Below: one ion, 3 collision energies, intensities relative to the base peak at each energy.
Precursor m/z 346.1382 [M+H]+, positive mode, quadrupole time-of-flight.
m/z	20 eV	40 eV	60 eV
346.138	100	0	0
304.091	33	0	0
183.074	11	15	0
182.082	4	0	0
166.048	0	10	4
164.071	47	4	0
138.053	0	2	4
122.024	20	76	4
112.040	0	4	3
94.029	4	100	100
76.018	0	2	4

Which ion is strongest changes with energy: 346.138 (C15H19F3N3O3+) at the low end, 94.029 (C5H4NO+) at the high end.
1. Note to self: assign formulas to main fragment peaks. 304.091 C12H13F3N3O3+; 183.074 C6H10F3N2O+; 166.048 C6H7F3NO+; 122.024 C6H4NO2+; 94.029 C5H4NO+
2. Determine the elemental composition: C15H18F3N3O3
3. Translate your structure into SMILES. CC(C)Oc1ccc(C(=O)N2CC(C(N)=O)C(C(F)(F)F)C2)nc1
4. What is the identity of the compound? (3S,4S)-1-[5-(propan-2-yloxy)pyridine-2-carbonyl]-4-(trifluoromethyl)pyrrolidine-3-carboxamide
